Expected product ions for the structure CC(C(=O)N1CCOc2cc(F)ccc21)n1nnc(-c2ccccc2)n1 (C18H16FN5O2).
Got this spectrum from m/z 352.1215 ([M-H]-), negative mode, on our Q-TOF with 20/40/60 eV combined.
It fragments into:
Strong [over 30%]: 152.052
Medium [5 to 30%]: 111.025; 117.045; 126.035; 136.021; 145.052; 150.036
Weak [up to 5%]: 89.039; 117.049; 125.030; 221.072
CCS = 180.3
